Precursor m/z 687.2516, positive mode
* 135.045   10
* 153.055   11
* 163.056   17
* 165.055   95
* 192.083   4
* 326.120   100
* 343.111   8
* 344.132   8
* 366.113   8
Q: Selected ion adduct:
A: [2M+H]+
Q: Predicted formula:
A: C19H18FNO4
Q: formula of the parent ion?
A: C38H37F2N2O8+
Q: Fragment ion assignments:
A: 165.055 C9H9O3+; 163.056 C10H8FO+; 153.055 C8H9O3+; 135.045 C8H7O2+
Q: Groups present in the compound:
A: carboxylic acid; amide; methoxy; benzene ring; aryl fluoride
Q: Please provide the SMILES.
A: COc1ccc(CNC(=O)C2CC2c2cccc(F)c2)cc1C(=O)O
Q: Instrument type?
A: Bruker timsTOF Pro 2
Q: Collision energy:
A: 40 eV
Q: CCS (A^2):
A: 245.1
